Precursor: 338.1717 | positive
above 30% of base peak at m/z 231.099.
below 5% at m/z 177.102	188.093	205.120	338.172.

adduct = [M+H]+
neutral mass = 337.1651
candidate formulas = C17H27N3S2 (-0.6 ppm), C17H19N7O (-2.0 ppm), C11H24ClF4N5 (-3.6 ppm); 18 CHNOPSFCl formulas within 5 ppm
formula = C17H19N7O
precursor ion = C17H20N7O+
smiles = Cc1ccc(NC(=O)NCCNc2ccc(-n3cccn3)nn2)cc1
name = 1-(2-((6-(1H-pyrazol-1-yl)pyridazin-3-yl)amino)ethyl)-3-(p-tolyl)urea
instrument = Orbitrap ID-X
collision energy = NCE 20
